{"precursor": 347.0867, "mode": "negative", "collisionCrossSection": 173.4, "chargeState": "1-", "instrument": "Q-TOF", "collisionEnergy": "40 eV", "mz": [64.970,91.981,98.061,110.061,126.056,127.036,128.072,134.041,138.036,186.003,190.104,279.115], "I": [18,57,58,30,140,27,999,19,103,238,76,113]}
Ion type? [M-H]-
What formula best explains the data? C14H18F2N2O4S
SMILES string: NC(=O)C1(CNS(=O)(=O)Cc2c(F)cccc2F)CCOCC1
